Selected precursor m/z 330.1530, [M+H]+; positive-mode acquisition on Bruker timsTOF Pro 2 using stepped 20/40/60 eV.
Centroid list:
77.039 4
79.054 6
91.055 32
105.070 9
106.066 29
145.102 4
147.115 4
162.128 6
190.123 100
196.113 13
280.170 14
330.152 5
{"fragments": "190.123 C12H16NO+, 162.128 C11H16N+, 106.066 C7H8N+, 91.055 C7H7+, 79.054 C6H7+, 77.039 C6H5+", "formula": "C19H23NO2S", "rdbe": "9", "smiles": "CCC(C)C(=O)Nc1cccc(CS(=O)Cc2ccccc2)c1"}
